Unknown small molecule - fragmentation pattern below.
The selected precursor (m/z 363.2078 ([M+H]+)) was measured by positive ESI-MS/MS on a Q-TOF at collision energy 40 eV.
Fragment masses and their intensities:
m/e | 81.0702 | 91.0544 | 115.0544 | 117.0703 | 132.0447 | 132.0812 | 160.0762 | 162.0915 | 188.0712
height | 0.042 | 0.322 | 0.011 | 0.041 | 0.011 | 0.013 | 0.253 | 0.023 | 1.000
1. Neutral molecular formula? C23H26N2O2
2. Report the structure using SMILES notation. O=C(NCC1(c2ccccc2)CCCC1)c1cccc(N2CCCC2=O)c1
3. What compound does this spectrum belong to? 3-(2-oxopyrrolidin-1-yl)-N-[(1-phenylcyclopentyl)methyl]benzamide
